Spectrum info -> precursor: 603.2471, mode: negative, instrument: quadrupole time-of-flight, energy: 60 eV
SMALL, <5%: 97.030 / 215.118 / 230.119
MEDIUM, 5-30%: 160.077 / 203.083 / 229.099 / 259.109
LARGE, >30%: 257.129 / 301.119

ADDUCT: [2M-H]-
NEUTRAL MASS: 302.1267
FORMULA: C16H18N2O4
FRAGMENTS: 301.119 C16H17N2O4-; 257.129 C15H17N2O2-; 160.077 C10H10NO-
SMILES: CC(=O)N1CCc2cc(C(=O)NC3CC(C(=O)O)C3)ccc21
